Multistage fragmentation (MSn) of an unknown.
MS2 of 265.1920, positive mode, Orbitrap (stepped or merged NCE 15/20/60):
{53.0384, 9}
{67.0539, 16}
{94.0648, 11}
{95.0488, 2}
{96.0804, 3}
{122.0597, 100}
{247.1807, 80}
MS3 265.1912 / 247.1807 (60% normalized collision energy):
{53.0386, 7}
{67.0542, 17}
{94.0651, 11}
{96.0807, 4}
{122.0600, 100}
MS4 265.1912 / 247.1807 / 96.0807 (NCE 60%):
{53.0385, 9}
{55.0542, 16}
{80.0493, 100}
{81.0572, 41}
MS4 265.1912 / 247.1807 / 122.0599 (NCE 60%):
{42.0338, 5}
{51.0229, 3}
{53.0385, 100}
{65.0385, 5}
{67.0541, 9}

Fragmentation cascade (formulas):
C15H25N2O2+, minus H2O gives C15H23N2O+, minus C9H13NO gives C6H10N+
C15H25N2O2+, minus H2O gives C15H23N2O+, minus C8H15N gives C7H8NO+
Which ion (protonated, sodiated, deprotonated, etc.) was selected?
[M+H]+
Write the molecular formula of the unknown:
C15H24N2O2
SMILES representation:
Cc1ccc(C(=O)NCC2(O)CCCCCC2)n1C
